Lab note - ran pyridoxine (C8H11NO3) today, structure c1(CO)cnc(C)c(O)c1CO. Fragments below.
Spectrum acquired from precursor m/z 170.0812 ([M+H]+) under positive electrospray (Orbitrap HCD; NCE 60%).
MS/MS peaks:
{79.0541, 22}
{80.0493, 8}
{81.0572, 12}
{94.0650, 6}
{95.0490, 24}
{106.0651, 17}
{124.0757, 8}
{134.0600, 100}
